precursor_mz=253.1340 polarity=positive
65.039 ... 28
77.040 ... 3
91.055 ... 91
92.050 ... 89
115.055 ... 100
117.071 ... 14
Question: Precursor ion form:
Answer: [M+H-H2O]+
Question: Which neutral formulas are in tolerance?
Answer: C16H18N2O2 (+1.7 ppm), C8H22N4O4S (+4.1 ppm), C10H20F2N2O4 (-6.8 ppm), C11H24FO4P (-8.6 ppm), C9H23FN4S2 (+9.1 ppm); 20 CHNOPSFCl formulas within 10 ppm
Question: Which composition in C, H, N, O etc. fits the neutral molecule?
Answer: C16H18N2O2
Question: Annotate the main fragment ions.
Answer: 117.071 C9H9+; 115.055 C9H7+; 92.050 C6H6N+; 91.055 C7H7+
Question: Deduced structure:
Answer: Cc1cccc(C(=O)NCC(O)Cc2ccccc2)n1
Question: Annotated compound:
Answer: N-(2-hydroxy-3-phenylpropyl)-6-methylpyridine-2-carboxamide
Question: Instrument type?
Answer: Bruker timsTOF Pro 2
Question: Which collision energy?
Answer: 60 eV
Question: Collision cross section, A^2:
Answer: 156.1
